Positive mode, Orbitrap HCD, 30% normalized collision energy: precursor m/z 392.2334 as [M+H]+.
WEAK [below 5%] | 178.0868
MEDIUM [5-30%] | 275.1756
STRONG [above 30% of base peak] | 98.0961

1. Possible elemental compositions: C24H29N3O2 (+0.4 ppm), C18H34ClF4NO (-1.0 ppm), C11H28F3N9O3 (-1.5 ppm), C14H30FN9OS (-4.3 ppm); 24 CHNOPSFCl formulas within 5 ppm
2. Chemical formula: C24H29N3O2
3. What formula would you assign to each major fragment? 275.1756 C16H23N2O2+; 98.0961 C6H12N+
4. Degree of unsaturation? 12
5. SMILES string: c1(C(CNC(=O)C2CCCCN2C)c2ccc(OC)cc2)c[nH]c2ccccc12
